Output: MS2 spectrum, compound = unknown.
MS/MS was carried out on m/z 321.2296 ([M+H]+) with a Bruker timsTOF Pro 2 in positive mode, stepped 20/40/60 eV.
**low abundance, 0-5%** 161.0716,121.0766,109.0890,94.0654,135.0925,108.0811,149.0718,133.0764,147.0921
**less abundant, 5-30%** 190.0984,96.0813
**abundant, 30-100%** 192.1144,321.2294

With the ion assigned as [M+H]+, the free molecule has mass 321.2296 - 1.0073 = 320.2223.
The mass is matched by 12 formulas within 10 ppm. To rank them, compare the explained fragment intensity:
C17H28N4O2 +3.4 ppm, 100%
C12H29ClN8 +6.1 ppm, 94%
C15H33N2O3P -1.7 ppm, 91%
C16H33ClN2O2 -2.3 ppm, 84%
Fragment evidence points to C17H28N4O2; deviation +3.4 ppm, 6 rings plus double bonds.
Taking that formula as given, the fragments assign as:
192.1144 C10H14N3O+, loss of C7H15NO
190.0984 C10H12N3O+, loss of C7H17NO
161.0716 C9H9N2O+, loss of C8H20N2O
96.0813 C6H10N+, loss of C11H19N3O2
Structural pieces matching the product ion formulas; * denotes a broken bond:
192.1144 *C(=O)c1c[nH]c(C2CCN(C)CC2)n1
190.0984 *C(=O)c1c[nH]c(C2CCN(C)CC2)n1
96.0813 *C1CCN(C)CC1
Match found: C17H28N4O2 / CC1CC(CNC(=O)c2c[nH]c(C3CCN(C)CC3)n2)C(C)O1
